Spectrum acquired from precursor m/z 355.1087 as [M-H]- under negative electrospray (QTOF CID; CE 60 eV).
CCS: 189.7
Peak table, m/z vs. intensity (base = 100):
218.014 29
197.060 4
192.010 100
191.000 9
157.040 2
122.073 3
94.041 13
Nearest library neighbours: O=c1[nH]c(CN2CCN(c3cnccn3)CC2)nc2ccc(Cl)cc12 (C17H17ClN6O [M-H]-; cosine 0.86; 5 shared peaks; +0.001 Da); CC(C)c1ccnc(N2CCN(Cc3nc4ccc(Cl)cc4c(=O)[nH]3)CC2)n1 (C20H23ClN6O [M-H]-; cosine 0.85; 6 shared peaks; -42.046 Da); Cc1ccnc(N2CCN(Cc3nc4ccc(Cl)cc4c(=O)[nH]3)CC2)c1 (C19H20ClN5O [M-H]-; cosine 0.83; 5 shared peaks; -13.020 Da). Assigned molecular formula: C17H17ClN6O. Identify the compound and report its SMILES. O=c1[nH]c(CN2CCN(c3ncccn3)CC2)nc2cc(Cl)ccc12. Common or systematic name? 7-chloro-2-{[4-(pyrimidin-2-yl)piperazin-1-yl]methyl}-3,4-dihydroquinazolin-4-one.
